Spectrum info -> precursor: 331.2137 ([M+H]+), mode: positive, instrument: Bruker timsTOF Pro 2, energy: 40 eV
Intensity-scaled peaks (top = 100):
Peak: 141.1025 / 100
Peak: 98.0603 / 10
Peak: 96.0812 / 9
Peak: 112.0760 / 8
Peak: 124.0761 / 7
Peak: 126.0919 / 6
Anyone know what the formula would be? C18H26N4O2
Key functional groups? amide, tertiary amine, aniline nitrogen, benzene ring, piperidine, piperazine
Tentative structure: NC(=O)C1CCN(CC(=O)N2CCN(c3ccccc3)CC2)CC1
